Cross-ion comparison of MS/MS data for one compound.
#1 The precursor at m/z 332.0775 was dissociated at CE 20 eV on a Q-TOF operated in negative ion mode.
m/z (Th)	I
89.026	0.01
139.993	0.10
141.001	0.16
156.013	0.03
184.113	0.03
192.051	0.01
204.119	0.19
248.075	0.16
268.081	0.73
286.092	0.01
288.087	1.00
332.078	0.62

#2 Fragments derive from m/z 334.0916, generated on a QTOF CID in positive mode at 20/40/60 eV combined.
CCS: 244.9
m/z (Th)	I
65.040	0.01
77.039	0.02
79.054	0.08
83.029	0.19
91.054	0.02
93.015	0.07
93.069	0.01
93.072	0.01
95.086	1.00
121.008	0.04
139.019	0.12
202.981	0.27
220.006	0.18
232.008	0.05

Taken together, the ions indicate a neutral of 333.0848 from 332.0775 as [M-H]-, 333.0843 from 334.0916 as [M+H]+.
FORMULA: C14H17F2NO4S
FRAGMENTS: from the [M+H]+ precursor, 220.006 C10H6NO3S+; 202.981 C7H4FO4S+; 139.019 C7H4FO2+; 95.086 C7H11+; 83.029 C5H4F+
SMILES: O=C(O)c1ccc(S(=O)(=O)NCC2CCCC(F)C2)c(F)c1
